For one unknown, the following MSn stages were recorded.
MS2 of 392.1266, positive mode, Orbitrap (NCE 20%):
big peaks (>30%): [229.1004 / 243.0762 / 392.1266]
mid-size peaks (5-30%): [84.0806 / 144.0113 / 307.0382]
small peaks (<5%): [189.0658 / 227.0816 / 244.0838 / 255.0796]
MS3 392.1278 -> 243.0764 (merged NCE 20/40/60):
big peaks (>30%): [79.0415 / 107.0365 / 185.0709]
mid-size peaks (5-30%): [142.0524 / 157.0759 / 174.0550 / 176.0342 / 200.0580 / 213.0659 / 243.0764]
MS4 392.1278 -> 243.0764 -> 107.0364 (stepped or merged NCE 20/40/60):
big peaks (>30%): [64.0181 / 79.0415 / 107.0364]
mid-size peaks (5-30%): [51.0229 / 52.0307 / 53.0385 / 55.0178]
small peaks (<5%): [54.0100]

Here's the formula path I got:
C18H22N3O5S+ -(C5H11NO2S)-> C13H11N2O3+ -(C7H6NO2)-> C6H5NO+
- Which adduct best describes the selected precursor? [M+H]+
- Top-ranked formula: C18H21N3O5S
- In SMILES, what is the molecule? S(=O)(=O)(c1cc(C(=O)Nc2ccc3c(c2)OCO3)n(C)c1)N1CCCCC1
